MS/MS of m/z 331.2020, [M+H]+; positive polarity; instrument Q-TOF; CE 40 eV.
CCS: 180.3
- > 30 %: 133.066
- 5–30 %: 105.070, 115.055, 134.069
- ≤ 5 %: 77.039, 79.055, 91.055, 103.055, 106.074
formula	C19H26N2O3
name	(2R,3S)-2-[1-(2-ethylbenzoyl)piperidin-4-yl]oxolane-3-carboxamide
smiles	CCc1ccccc1C(=O)N1CCC(C2OCCC2C(N)=O)CC1
